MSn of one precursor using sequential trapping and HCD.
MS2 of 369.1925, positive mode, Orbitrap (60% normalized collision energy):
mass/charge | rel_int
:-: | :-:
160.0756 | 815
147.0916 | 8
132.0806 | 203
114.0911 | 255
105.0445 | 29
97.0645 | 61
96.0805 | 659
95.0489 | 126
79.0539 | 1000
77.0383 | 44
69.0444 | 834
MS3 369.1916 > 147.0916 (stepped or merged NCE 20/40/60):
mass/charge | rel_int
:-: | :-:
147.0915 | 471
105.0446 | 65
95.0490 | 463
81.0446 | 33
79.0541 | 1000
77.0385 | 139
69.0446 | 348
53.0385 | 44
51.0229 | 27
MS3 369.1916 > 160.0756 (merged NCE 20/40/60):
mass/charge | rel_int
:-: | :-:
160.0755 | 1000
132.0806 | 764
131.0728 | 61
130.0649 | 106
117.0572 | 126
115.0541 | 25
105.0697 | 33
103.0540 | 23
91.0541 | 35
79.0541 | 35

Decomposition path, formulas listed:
C20H25N4O3+ -(C11H14N2O3)-> C9H11N2+
C20H25N4O3+ -(C10H15N3O2)-> C10H10NO+
1. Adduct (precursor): [M+H]+
2. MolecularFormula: C20H24N4O3
3. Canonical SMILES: O=C1CCc2cc(CC(=O)NC3CC(Cn4cccn4)CC3O)ccc2N1
